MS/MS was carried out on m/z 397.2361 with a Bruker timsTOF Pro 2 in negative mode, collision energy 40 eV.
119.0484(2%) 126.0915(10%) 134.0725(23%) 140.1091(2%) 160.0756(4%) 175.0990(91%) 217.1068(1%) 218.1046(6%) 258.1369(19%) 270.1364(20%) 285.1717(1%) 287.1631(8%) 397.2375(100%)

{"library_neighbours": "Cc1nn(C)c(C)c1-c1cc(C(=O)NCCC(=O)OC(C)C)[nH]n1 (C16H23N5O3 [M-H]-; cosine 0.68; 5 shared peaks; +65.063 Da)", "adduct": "[M-H]-", "neutral_mass": "398.2430", "formula": "C21H30N6O2", "fragments": "270.1364 C14H16N5O-, 175.0990 C9H11N4-, 134.0725 C7H8N3-", "smiles": "C(=O)(NC1CCN(C(=O)C2CCCCC2)C1)c1cc(-c2c(C)nn(C)c2C)n[nH]1"}
